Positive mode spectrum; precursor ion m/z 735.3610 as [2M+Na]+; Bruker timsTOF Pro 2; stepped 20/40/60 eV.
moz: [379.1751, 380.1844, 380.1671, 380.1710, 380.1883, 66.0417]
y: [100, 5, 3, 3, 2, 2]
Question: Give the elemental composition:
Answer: C19H24N4O3
Question: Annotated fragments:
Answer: 379.1751 C19H24N4NaO3+
Question: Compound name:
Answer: ethyl N-(2-{[2-(pyrrolidin-1-yl)quinolin-3-yl]formamido}ethyl)carbamate
Question: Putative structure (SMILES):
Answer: c1c(C(=O)NCCNC(=O)OCC)c(N2CCCC2)nc2ccccc12
